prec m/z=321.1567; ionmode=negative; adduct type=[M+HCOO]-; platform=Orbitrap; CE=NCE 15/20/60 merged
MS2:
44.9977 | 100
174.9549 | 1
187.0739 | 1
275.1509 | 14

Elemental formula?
C14H20N4O2
2D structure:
O=C(Nc1cnn(CC2CC2)c1)N1CC(O)C2(CC2)C1
